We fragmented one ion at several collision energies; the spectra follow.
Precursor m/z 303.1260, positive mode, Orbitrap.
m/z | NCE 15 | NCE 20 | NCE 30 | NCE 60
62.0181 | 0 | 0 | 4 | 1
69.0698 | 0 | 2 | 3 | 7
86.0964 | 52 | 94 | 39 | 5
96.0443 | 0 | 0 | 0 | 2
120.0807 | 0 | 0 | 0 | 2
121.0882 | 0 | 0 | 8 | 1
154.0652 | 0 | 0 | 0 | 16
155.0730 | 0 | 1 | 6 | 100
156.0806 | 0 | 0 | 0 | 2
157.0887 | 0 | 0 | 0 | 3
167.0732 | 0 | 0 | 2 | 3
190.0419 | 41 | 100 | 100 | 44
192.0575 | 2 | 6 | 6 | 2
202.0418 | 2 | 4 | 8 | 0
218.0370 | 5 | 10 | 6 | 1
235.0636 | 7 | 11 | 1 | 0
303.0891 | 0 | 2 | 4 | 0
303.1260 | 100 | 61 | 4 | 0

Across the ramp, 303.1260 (C17H20ClN2O+) is the base peak at the low end and 155.0730 (C11H9N+) at the high end.
Adduct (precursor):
[M+H]+
What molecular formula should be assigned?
C17H19ClN2O
What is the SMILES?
O=C(Cc1cccn1-c1ccc(Cl)cc1)NC1CCCC1
